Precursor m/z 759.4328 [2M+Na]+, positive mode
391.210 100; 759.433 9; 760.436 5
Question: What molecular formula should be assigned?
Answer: C21H28N4O2
Question: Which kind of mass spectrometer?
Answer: Bruker timsTOF Pro 2
Question: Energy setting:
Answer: 20 eV
Question: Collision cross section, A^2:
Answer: 280.9
